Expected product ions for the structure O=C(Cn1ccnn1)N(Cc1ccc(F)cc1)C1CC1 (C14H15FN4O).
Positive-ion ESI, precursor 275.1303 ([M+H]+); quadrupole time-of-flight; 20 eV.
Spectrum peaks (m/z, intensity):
#m/z;INTENSITY %;annotation
70.0663;12;C4H8N+
109.0455;87;C7H6F+
149.0405;3;C9H6FO+
178.1034;4;C11H13FN+
206.0986;4;C12H13FNO+
275.1313;100;C14H16FN4O+
